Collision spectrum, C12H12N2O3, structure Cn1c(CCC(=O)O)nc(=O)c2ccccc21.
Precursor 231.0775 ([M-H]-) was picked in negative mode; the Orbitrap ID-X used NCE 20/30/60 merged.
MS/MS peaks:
41.998 7 CNO-
52.019 3
54.034 4
92.050 3
145.040 4 C8H5N2O-
158.048 2 C9H6N2O-
172.064 10 C10H8N2O-
187.087 100 C11H11N2O-
204.053 4
231.077 8 C12H11N2O3-
